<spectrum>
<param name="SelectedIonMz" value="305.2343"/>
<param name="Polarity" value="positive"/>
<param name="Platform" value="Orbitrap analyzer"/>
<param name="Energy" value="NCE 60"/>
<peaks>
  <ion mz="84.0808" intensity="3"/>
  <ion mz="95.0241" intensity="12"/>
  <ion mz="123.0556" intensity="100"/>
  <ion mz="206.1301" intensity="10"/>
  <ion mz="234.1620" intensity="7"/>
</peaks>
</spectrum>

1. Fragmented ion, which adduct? [M+H]+
2. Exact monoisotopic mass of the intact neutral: 304.2263
3. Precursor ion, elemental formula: C17H29N4O+
4. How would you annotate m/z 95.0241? C4H3N2O+
5. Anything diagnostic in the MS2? 84.0808 = tetrahydropyridinium (piperidine type)
6. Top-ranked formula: C17H28N4O
7. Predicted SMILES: CCn1nccc1C(=O)N1CCCCC1CCN1CCCC1
8. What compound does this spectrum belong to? 1-(1-ETHYL-1H-PYRAZOLE-5-CARBONYL)-2-[2-(PYRROLIDIN-1-YL)ETHYL]PIPERIDINE
